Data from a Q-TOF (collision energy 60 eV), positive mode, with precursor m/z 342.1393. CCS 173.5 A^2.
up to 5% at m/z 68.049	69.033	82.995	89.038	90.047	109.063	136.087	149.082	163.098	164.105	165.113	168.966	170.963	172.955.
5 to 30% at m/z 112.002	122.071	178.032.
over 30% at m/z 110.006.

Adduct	[M+H]+
Formula	C17H19N5OS
Smiles	Cc1oc(-c2ccsc2)nc1CN1CCn2c(nnc2C2CC2)C1
